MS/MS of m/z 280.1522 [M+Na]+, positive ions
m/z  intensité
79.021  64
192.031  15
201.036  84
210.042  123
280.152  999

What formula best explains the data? C13H23NO4. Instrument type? Orbitrap ID-X. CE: 20% (normalized).
